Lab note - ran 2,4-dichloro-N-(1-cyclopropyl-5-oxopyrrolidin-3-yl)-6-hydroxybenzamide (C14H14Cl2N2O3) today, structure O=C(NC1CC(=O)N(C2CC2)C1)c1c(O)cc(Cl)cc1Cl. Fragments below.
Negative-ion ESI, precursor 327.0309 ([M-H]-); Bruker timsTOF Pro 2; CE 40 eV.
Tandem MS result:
160.9564 100 C6H3Cl2O-
124.9797 29 C6H2ClO-
89.0035 5 C6HO-
203.9630 5 C7H4Cl2NO2-
255.0767 3 C14H11N2O3-
